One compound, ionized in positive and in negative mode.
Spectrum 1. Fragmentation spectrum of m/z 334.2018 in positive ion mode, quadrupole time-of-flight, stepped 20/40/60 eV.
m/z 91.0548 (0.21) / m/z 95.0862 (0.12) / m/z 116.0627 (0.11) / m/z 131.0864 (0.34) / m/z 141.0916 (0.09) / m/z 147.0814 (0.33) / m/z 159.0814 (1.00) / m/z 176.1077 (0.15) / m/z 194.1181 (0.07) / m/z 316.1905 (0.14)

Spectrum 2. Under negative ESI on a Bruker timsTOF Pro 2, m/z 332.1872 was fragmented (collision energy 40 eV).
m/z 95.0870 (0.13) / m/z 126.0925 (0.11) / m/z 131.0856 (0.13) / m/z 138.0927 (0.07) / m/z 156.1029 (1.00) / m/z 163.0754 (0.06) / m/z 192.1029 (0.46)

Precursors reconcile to 333.1945 from 334.2018 as [M+H]+; 333.1945 from 332.1872 as [M-H]-.
Formula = C19H27NO4
Fragments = from the [M-H]- precursor, 192.1029 C11H14NO2-, 156.1029 C8H14NO2-, 131.0856 C10H11-, 126.0925 C7H12NO-, 95.0870 C7H11-
Smiles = Cc1cccc(CC(CNC(=O)CCC2CCOCC2)C(=O)O)c1
